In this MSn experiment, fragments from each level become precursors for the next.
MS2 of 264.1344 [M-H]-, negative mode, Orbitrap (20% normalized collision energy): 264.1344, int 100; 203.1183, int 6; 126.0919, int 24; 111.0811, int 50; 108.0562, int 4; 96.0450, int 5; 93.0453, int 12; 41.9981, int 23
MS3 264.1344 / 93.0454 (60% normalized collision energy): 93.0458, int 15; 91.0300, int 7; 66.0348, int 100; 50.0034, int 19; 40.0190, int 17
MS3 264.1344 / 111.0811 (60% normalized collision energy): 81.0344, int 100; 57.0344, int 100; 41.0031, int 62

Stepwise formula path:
C13H18N3O3-, minus C8H13NO3 gives C5H5N2-
C13H18N3O3-, minus C6H7N3O2 gives C7H11O-
- Chemical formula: C13H19N3O3
- Assigned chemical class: Pyridines and derivatives
- Structure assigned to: pyroxamide
- Structure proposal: O=C(CCCCCCC(=O)Nc1cccnc1)NO
